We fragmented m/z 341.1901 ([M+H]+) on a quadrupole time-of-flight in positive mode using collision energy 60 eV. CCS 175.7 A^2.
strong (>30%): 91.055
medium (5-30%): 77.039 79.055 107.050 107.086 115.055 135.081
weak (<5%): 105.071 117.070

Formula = C17H28N2O3S
Name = 4-[(2-ethoxyphenyl)methyl]-1-(2-methanesulfonylethyl)-2-methylpiperazine
Smiles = c1(OCC)ccccc1CN1CCN(CCS(C)(=O)=O)C(C)C1
